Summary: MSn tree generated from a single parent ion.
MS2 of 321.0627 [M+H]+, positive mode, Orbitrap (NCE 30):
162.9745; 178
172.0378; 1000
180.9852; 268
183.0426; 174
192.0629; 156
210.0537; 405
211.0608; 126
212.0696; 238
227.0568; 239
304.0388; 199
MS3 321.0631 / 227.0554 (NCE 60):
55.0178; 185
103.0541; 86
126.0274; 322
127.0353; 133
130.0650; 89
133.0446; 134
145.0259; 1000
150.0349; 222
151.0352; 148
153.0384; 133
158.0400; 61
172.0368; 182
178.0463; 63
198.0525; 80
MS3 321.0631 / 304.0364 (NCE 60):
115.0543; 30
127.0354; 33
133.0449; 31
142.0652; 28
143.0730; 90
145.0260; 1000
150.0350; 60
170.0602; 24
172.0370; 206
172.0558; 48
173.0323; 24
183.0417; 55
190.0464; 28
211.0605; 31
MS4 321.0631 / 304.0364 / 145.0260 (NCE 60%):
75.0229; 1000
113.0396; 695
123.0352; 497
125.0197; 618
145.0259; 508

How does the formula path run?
C11H12F3N4O2S+, minus H3N gives C11H9F3N3O2S+, minus C4H5N3O2S gives C7H4F3+
What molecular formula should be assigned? C11H11F3N4O2S. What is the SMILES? NS(=O)(=O)CCc1cn(-c2ccccc2C(F)(F)F)nn1.
